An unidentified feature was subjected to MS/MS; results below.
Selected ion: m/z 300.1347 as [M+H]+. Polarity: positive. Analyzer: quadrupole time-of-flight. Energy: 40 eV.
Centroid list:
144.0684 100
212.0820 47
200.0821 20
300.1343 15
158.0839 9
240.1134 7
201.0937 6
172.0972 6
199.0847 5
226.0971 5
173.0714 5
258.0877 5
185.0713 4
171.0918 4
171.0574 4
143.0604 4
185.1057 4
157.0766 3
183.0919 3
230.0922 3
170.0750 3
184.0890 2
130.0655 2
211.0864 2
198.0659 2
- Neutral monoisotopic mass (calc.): 299.1270
- Determine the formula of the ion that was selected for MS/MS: C16H18N3O3+
- Annotate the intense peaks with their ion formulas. 240.1134 C14H14N3O+, 226.0971 C13H12N3O+, 212.0820 C12H10N3O+, 200.0821 C11H10N3O+, 144.0684 C9H8N2+
- Can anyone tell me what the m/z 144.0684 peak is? C9H8N2+
- Which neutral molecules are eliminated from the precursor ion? C3H6O2 (C3H6O2 (methyl acetate or propionic acid)) to 226.0971, C4H8O2 (C4H8O2) to 212.0820
- MolecularFormula: C16H17N3O3
- Determine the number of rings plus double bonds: 10
- Substructure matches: ester; amide; methoxy; benzene ring; imidazole
- Structure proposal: O=C(CN(C(=O)c1ccc(-n2ccnc2)cc1)C1CC1)OC
- Proposed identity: methyl 2-{N-cyclopropyl-1-[4-(1H-imidazol-1-yl)phenyl]formamido}acetate
